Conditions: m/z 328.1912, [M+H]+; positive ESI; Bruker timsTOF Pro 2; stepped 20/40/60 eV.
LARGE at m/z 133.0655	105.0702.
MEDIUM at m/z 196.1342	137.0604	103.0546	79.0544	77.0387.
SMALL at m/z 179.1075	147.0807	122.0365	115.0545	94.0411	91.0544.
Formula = C20H25NO3
Smiles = COc1ccc(CCC(C)NC2CCOc3ccccc32)cc1O
